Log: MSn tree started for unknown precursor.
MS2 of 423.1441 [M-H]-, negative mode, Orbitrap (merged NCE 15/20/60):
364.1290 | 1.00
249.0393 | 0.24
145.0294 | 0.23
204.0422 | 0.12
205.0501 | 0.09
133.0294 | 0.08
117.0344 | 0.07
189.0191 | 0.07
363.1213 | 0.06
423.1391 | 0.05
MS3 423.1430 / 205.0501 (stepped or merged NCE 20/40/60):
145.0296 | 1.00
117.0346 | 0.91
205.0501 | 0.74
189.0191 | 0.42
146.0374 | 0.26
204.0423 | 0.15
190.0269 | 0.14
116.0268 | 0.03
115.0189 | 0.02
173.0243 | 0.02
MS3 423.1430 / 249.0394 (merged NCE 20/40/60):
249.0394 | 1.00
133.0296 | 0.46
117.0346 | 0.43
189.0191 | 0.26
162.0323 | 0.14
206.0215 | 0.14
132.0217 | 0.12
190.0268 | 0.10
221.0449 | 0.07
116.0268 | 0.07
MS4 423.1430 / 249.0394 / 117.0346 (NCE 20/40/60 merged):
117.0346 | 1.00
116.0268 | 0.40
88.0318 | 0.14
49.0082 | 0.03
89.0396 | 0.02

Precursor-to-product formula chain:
C24H23O7-, minus C13H14O3 gives C11H9O4-
C24H23O7-, minus C12H14O gives C12H9O6-, minus C4H4O5 gives C8H5O-
formula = C24H24O7
class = Fatty acid esters
np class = Shikimates and Phenylpropanoids; Lignans
name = butyrolactone i
smiles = COC(=O)C1(Cc2ccc(O)c(CC=C(C)C)c2)OC(=O)C(O)=C1c1ccc(O)cc1
reported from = Aspergillus terreus, Aspergillus flavipes
